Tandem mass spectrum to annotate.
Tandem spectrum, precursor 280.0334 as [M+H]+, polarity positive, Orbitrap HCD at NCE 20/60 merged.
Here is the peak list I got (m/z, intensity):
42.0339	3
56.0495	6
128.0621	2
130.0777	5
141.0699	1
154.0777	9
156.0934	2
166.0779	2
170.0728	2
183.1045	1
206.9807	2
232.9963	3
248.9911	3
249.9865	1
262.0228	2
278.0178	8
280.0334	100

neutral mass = 279.0259
formula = C13H14BrNO
rdbe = 7
groups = ketone, secondary amine, benzene ring, piperidine, aryl bromide
smiles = O=C1c2cc(Br)ccc2CC12CCNCC2
